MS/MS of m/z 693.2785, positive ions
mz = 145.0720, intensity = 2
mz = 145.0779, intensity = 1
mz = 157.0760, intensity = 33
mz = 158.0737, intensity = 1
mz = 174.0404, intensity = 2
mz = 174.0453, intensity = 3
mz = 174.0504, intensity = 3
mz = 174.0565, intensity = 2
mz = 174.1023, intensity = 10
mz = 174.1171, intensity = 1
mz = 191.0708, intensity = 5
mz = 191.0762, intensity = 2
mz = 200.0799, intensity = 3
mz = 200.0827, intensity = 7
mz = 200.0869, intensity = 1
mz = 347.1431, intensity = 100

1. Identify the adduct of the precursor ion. [2M+H]+
2. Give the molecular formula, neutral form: C16H16F2N6O
3. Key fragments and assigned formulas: 157.0760 C10H9N2+
4. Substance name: 3-[1-(2,2-difluoroethyl)-1H-pyrazol-3-yl]-1-[(5-phenyl-1H-imidazol-2-yl)methyl]urea
5. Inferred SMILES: O=C(NCc1ncc(-c2ccccc2)[nH]1)Nc1ccn(CC(F)F)n1
6. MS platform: Bruker timsTOF Pro 2
7. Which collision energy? stepped 20/40/60 eV
